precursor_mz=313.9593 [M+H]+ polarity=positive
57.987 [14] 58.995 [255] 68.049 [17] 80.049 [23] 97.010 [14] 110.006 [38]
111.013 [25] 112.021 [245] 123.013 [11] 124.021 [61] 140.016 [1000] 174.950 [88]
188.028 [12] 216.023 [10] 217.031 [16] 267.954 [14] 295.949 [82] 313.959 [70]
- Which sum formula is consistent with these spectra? C10H8BrN3O2S
- Which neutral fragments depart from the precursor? H2O (water) to 295.949
- What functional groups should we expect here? thiazole; pyrimidine; aryl bromide
- Which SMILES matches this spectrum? c1nc(OC2(c3nccs3)COC2)ncc1Br
- Instrument: Orbitrap ID-X
- Which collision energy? stepped or merged NCE 20/30/60
